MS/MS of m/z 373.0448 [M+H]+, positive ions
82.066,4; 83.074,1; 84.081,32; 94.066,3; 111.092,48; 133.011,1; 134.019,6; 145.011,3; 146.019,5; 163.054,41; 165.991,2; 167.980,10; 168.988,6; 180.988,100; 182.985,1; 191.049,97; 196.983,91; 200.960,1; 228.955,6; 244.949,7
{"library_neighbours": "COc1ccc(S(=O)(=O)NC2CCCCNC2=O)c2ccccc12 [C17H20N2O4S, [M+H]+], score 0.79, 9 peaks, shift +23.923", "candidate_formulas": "C15H17ClN2O3S2 (+1.6 ppm), C13H13F5N2OS2 (-3.8 ppm), C13H14ClFN6S2 (-5.0 ppm), C10H11F3N4O6S (+6.4 ppm), C18H5FN6O3 (-8.6 ppm); 204 CHNOPSFCl formulas within 10 ppm", "formula": "C15H17ClN2O3S2", "fragments": "244.949 C9H6ClO2S2+; 228.955 C9H6ClOS2+; 180.988 C9H6ClS+; 168.988 C8H6ClS+; 146.019 C9H6S+; 111.092 C6H11N2+; 84.081 C5H10N+; 82.066 C5H8N+", "smiles": "Cc1sc2ccc(Cl)cc2c1S(=O)(=O)NC1CCCCNC1=O", "name": "5-chloro-2-methyl-N-(2-oxoazepan-3-yl)-1-benzothiophene-3-sulfonamide", "instrument": "Bruker timsTOF Pro 2", "collision_energy": "40 eV", "ccs": "178.7"}
